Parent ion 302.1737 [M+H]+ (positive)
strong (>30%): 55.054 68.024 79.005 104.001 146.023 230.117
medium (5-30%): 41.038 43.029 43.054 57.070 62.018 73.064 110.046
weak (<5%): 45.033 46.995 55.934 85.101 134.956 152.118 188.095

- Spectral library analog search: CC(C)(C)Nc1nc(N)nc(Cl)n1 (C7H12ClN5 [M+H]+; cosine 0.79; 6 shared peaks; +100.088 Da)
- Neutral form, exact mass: 301.1669
- Formulas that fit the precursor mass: C13H23F4NO2 (-0.2 ppm), C13H24ClN5O (-1.7 ppm), C9H25FN5O3P (-4.9 ppm); 10 CHNOPSFCl formulas within 5 ppm
- Deduce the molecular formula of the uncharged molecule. C13H24ClN5O
- Substructure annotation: alcohol, aryl chloride
- 2D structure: CCCCCCNc1nc(Cl)nc(NC(C)(C)CO)n1
- Which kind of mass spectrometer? Orbitrap ID-X
- Collision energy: NCE 60
